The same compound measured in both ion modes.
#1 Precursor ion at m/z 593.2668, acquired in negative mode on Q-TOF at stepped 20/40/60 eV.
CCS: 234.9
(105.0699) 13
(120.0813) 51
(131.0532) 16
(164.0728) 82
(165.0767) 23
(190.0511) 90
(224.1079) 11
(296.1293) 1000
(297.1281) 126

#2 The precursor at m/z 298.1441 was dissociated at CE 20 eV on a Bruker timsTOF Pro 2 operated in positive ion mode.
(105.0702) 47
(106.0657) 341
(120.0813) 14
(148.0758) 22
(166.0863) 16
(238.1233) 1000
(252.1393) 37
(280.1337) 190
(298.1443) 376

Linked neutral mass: 297.1370 from 593.2668 as [2M-H]-, 297.1368 from 298.1441 as [M+H]+
Formula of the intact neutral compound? C18H19NO3. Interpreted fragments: from the [M+H]+ precursor, 280.1337 C18H18NO2+; 252.1393 C17H18NO+; 238.1233 C16H16NO+; 106.0657 C7H8N+; 105.0702 C8H9+. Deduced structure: Cc1ccc(CC(=O)Nc2ccc(CCC(=O)O)cc2)cc1.
